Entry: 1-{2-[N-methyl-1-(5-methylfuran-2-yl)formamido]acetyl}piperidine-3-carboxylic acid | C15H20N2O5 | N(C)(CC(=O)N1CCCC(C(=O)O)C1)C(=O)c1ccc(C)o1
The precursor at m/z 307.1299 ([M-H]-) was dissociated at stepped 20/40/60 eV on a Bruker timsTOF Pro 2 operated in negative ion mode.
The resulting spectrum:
mz,intensity,formula
128.072,100,C6H10NO2-
307.130,94,C15H19N2O5-
166.075,47,C8H10N2O2-
181.098,46,C9H13N2O2-
263.140,9,C14H19N2O3-
81.035,6,C5H5O-
110.061,4,C6H8NO-
152.071,4,C8H10NO2-
97.004,3,
80.027,3,C5H4O-
Ion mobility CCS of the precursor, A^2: 171.2
